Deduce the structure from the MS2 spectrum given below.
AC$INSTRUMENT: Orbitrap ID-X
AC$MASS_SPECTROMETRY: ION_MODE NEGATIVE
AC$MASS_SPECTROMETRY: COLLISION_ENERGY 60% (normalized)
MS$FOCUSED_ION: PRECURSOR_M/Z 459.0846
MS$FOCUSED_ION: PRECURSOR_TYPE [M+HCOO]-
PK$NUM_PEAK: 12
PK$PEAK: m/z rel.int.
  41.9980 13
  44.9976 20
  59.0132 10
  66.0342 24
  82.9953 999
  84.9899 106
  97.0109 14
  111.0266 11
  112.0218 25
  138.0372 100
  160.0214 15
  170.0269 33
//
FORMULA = C18H17F3N2O4S
SMILES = O=C(NCc1ccc(OC(F)(F)F)cc1)C1COCC(=O)N1Cc1cccs1
